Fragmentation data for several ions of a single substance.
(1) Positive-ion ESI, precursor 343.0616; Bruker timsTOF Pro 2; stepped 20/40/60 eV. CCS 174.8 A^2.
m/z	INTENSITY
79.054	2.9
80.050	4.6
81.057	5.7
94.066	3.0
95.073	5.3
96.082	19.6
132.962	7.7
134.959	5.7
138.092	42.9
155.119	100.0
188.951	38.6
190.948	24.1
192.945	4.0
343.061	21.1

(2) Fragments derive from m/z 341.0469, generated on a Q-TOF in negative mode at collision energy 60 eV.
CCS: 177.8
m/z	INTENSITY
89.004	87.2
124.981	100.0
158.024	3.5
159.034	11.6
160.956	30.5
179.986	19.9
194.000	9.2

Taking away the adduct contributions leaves 342.0543 from 343.0616 as [M+H]+, 342.0542 from 341.0469 as [M-H]-.
Formula	C15H16Cl2N2O3
Fragments	from the [M-H]- precursor, 194.000 C9H5ClNO2-; 179.986 C8H3ClNO2-; 160.956 C6H3Cl2O-; 124.981 C6H2ClO-; 89.004 C6HO-
Name	2,4-dichloro-N-[1-(3,5-dimethyl-1,2-oxazol-4-yl)propan-2-yl]-6-hydroxybenzamide
Smiles	Cc1noc(C)c1CC(C)NC(=O)c1c(O)cc(Cl)cc1Cl
